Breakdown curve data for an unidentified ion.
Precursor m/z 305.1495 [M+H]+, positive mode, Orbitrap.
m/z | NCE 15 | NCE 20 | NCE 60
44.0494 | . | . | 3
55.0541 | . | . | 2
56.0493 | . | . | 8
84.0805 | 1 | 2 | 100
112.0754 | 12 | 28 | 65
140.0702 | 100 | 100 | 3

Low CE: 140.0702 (C7H10NO2+) most intense. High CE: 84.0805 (C5H10N+) most intense.
Question: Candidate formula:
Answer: C16H20N2O4
Question: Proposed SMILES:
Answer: C1CCCC(=O)N1CC(=O)N(C)Cc1ccc(C(=O)O)cc1
